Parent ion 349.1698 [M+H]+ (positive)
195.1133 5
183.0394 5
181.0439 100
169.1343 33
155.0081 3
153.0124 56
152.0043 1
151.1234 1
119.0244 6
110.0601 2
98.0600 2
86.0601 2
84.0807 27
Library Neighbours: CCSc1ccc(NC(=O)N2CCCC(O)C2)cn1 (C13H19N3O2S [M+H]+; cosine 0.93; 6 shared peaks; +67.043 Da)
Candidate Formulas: C15H18F2N8 (+0.8 ppm), C12H27F3N4S2 (-1.1 ppm), C17H24N4O2S (+1.5 ppm), C14H20N8O3 (-9.5 ppm); 57 CHNOPSFCl formulas within 10 ppm
Formula: C17H24N4O2S
Precursor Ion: C17H25N4O2S+
Smiles: C1C(N2CCCC2=O)CCCN1C(=O)Nc1ccc(SCC)nc1
Instrument: Bruker timsTOF Pro 2
Collision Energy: 40 eV
Ccs: 185.8
